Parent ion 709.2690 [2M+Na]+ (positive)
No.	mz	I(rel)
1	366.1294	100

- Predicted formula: C17H20F3NO3
- Instrument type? Bruker timsTOF Pro 2
- CE: 40 eV
- Collision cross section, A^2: 253.9
